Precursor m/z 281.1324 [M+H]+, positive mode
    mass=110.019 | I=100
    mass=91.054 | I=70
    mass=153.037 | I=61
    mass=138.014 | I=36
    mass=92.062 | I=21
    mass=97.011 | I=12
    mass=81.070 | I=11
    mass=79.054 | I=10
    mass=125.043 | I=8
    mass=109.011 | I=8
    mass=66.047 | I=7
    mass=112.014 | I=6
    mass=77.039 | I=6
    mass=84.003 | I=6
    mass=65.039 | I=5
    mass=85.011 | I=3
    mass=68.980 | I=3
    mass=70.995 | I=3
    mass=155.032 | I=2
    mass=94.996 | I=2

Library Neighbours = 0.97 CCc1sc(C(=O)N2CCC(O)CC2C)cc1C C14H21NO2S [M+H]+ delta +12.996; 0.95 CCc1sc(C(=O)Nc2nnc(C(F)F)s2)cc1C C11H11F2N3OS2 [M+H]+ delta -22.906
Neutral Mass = 280.1245
Candidate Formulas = C14H20N2O2S (+2.1 ppm), C12H25O3PS (-3.9 ppm), C13H25ClO2S (-4.5 ppm), C16H18F2O2 (-8.4 ppm); 23 CHNOPSFCl formulas within 10 ppm
Formula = C14H20N2O2S
Fragments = 153.037 C8H9OS+; 138.014 C7H6OS+; 110.019 C6H6S+
Smiles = CCc1sc(C(=O)NC2CCNC(=O)CC2)cc1C
Instrument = Bruker timsTOF Pro 2
Collision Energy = 60 eV
Ccs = 170.7
